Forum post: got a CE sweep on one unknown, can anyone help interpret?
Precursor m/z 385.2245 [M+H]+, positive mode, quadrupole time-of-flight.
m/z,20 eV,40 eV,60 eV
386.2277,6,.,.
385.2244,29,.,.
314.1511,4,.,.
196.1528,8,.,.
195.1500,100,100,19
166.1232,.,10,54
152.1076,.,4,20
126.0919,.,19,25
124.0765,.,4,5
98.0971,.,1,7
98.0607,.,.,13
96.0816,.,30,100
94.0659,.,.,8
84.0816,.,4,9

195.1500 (C11H19N2O+) is most intense at low collision energy but is overtaken by 96.0816 (C6H10N+) at high collision energy.
FRAGMENTS: 195.1500 C11H19N2O+; 166.1232 C10H16NO+; 152.1076 C9H14NO+; 126.0919 C7H12NO+; 98.0607 C5H8NO+; 96.0816 C6H10N+
FORMULA: C21H28N4O3
SMILES: COc1cc(-c2noc(CN3CCC(C(=O)N4CCCC4)CC3)n2)ccc1C
